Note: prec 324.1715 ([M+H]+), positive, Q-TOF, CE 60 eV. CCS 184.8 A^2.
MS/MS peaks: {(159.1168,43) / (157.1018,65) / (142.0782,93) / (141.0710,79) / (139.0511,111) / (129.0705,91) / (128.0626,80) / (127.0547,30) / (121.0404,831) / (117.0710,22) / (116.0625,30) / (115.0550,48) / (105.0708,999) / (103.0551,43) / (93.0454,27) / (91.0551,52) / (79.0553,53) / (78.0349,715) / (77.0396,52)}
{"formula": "C19H21N3O2", "smiles": "Cc1cccc(C2(NC(=O)c3ccc(C(N)=O)nc3)CCCC2)c1"}
